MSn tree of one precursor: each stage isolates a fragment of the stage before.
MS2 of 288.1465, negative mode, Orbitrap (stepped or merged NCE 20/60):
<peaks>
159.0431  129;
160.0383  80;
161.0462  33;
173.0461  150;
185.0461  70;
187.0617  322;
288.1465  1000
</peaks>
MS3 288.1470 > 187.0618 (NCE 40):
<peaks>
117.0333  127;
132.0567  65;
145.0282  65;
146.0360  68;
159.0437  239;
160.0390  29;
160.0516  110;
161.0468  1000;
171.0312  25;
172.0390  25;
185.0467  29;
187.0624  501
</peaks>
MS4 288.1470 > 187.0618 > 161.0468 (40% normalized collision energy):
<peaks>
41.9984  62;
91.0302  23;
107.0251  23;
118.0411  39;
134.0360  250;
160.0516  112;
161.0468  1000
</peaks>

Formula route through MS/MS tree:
C14H18N5O2- -(C5H11NO)-> C9H7N4O- -(C2H2)-> C7H5N4O-
adduct: [M-H]-
formula: C14H19N5O2
smiles: COCCN1CCN(c2nccc3c(=O)[nH]cnc23)CC1
